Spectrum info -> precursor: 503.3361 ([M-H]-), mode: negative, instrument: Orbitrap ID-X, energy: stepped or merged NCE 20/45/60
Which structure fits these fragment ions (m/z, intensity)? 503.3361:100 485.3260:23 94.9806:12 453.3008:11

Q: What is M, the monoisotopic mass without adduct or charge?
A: 504.3451
Q: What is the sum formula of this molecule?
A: C30H48O6
Q: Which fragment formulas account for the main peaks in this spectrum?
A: 485.3260 C30H45O5-; 453.3008 C29H41O4-
Q: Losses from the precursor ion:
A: H2O (water) to 485.3260
Q: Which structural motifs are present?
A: carboxylic acid, alcohol
Q: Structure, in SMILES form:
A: CC1CCC2(C(=O)O)CCC3(C)C(=CCC4C5(C)CC(O)C(O)C(C)(CO)C5CCC43C)C2C1(C)O
Q: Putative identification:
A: Myrianthic acid
Q: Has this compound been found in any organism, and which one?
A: Rubus coreanus, Rosa laevigata, Myrianthus arboreus, among others
